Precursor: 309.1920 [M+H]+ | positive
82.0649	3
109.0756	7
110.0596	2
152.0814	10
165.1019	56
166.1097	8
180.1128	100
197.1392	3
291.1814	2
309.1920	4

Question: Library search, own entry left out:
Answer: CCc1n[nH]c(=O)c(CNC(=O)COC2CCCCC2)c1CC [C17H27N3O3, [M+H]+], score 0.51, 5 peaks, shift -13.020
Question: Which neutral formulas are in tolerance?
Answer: C15H24N4O3 (-0.4 ppm), C15H32O2S2 (+1.1 ppm), C9H25N8O2P (+3.0 ppm), C14H28O7 (+4.0 ppm); 7 CHNOPSFCl formulas within 5 ppm
Question: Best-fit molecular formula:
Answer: C15H24N4O3
Question: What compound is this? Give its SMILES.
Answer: CCNC(=O)N1CCCCC1c1nnc(C2CCOCC2)o1
Question: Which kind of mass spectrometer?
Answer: Orbitrap ID-X
Question: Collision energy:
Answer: NCE 30%
